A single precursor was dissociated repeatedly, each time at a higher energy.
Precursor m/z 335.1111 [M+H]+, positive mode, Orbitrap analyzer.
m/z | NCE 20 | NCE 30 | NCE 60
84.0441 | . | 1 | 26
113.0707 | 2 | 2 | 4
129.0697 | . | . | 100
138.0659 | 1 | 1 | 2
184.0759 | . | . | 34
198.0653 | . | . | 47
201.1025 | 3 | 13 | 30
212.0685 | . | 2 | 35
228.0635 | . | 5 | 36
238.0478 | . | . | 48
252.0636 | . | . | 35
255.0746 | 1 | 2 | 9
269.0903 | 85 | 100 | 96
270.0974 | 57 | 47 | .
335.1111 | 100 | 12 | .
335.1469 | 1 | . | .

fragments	270.0974 C13H13F3N2O+, 269.0903 C13H12F3N2O+, 252.0636 C13H9F3NO+, 238.0478 C12H7F3NO+, 201.1025 C12H13N2O+, 184.0759 C12H10NO+
formula	C16H13F3N4O
smiles	Cc1nn(C)c2c1C(c1ccc(C(F)(F)F)cc1)C(C#N)=C(N)O2
name	BQU57
